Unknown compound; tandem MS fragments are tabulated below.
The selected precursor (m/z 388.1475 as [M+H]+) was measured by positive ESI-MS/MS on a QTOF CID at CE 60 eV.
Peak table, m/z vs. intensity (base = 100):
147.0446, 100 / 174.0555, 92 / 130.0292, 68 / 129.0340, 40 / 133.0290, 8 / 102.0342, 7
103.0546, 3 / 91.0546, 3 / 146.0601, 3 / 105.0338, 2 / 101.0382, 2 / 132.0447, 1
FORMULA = C20H19F2N3O3
SMILES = c1ccc2c(c1)C(=O)N(CCN(CC)CC(=O)Nc1c(F)cccc1F)C2=O
